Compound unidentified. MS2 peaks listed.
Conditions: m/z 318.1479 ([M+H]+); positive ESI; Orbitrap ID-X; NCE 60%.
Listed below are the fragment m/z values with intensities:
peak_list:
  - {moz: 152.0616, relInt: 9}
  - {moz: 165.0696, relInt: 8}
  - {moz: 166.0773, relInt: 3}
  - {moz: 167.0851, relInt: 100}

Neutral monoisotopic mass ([M+H]+): 318.1479 - 1.0073 = 317.1406 Da
Against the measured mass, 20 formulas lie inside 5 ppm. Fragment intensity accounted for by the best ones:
C16H20ClN5 -0.3 ppm, 100%
C11H17F2N7O2 -1.8 ppm, 100%
C21H19NO2 -3.0 ppm, 100%
C19H18F3N +4.7 ppm, 100%
Spectrum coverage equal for C21H19NO2 and C16H20ClN5. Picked C21H19NO2, -3.0 ppm, RDBE 13.
Fragment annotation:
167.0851 C13H11+, loss of C8H9NO2
166.0773 C13H10+, loss of C8H10NO2
165.0696 C13H9+, loss of C8H11NO2
152.0616 C12H8+, loss of C9H12NO2
Portions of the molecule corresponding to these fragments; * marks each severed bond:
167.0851 *Cc1ccc(-c2ccccc2)cc1
166.0773 *Cc1ccc(-c2ccccc2)cc1
165.0696 *Cc1ccc(-c2ccccc2)cc1
152.0616 *c1ccc(-c2ccccc2)cc1
These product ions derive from O=C(O)c1ccc(CNCc2ccc(-c3ccccc3)cc2)cc1, molecular formula C21H19NO2.
